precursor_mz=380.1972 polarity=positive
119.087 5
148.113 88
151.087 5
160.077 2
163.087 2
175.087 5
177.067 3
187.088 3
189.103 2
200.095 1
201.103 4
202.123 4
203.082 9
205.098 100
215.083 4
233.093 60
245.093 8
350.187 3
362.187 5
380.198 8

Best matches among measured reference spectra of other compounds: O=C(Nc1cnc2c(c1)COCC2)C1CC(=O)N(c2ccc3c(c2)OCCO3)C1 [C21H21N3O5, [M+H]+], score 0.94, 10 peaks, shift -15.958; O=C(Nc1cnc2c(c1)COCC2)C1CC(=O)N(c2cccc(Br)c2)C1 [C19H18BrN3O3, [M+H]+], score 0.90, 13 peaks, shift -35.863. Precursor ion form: [M+H]+. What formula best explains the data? C22H25N3O3. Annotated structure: Cc1cc(C)c(N2CC(C(=O)Nc3cnc4c(c3)COCC4)CC2=O)c(C)c1. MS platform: Bruker timsTOF Pro 2. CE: 40 eV. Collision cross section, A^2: 200.5.
